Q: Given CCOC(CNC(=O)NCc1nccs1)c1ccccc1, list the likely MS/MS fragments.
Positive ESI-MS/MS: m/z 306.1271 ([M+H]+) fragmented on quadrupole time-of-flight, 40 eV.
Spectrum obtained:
86.006:32 (C3H4NS+), 98.006:999 (C4H4NS+), 103.055:57 (C8H7+), 115.033:180 (C4H7N2S+), 120.081:174 (C8H10N+), 141.012:63 (C5H5N2OS+)
